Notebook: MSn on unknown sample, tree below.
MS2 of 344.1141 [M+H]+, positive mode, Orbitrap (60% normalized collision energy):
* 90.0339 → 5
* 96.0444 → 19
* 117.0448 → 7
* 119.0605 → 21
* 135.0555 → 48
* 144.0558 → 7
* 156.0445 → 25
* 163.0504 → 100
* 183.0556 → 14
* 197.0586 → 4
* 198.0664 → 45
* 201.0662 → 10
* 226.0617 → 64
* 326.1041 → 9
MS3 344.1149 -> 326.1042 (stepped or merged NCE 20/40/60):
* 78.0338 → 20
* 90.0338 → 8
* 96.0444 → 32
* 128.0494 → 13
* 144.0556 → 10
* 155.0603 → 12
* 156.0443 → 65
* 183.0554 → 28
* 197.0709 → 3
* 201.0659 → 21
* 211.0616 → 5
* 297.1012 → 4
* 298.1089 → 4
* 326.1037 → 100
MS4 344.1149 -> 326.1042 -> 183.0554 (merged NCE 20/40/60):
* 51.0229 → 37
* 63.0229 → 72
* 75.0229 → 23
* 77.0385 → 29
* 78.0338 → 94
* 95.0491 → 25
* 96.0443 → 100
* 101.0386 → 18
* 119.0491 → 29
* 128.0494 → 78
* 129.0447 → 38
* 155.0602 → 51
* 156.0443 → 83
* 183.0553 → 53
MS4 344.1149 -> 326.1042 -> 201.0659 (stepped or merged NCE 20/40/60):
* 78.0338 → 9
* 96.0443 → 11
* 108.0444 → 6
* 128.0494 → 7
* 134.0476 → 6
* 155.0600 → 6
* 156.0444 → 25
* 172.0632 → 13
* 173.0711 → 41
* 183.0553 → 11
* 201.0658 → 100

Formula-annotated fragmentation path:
C19H14N5O2+ -(H2O)-> C19H12N5O+ -(C8H5N3)-> C11H7N2O+
formula: C19H13N5O2
smiles: O=C(Nc1ccc2nc(-c3ccco3)[nH]c2c1)c1cccn2ccnc12
